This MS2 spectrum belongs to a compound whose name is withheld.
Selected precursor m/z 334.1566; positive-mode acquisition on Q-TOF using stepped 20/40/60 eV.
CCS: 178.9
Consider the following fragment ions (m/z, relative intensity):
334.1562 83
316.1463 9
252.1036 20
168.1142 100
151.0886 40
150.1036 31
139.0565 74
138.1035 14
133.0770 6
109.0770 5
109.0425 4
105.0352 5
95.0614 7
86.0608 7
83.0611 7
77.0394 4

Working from [M+H]+: M = 334.1566 - 1.0073 = 333.1493 Da.
Only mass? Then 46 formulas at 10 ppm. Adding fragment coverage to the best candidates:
C17H20FN3O3 +1.4 ppm, 100%
C12H20F5N3O2 +5.3 ppm, 100%
C17H23N3O2S -5.3 ppm, 100%
Fragment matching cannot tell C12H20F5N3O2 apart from C17H20FN3O3; the correct formula is C17H20FN3O3 (+1.4 ppm, RDBE 9).
Here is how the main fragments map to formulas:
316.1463 C17H19FN3O2+, loss of water (H2O)
252.1036 C13H15FNO3+, loss of C4H6N2
139.0565 C8H8FO+, loss of C9H13N3O2
86.0608 C4H8NO+, loss of C13H13FN2O2
83.0611 C4H7N2+, loss of C13H14FNO3
The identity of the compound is COc1ccc(CC(=O)NC2CCOC2c2ccnn2C)cc1F, formula C17H20FN3O3.
